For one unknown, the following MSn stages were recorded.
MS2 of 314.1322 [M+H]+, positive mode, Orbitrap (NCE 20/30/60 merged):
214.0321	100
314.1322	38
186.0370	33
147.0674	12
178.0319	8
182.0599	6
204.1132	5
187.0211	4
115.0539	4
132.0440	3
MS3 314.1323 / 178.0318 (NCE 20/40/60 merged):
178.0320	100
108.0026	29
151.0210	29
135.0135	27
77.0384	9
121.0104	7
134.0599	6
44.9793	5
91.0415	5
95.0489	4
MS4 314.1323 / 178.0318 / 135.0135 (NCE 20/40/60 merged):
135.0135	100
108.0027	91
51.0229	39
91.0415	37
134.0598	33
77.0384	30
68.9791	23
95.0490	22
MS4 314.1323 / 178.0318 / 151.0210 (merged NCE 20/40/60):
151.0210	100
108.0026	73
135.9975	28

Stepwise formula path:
C17H20N3OS+, minus C8H12N2 gives C9H8NOS+, minus C2H3O gives C7H5NS+
C17H20N3OS+, minus C8H12N2 gives C9H8NOS+, minus CHN gives C8H7OS+
- Which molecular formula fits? C17H19N3OS
- Deduced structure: CN1CCN(C(=O)c2cccnc2Sc2ccccc2)CC1
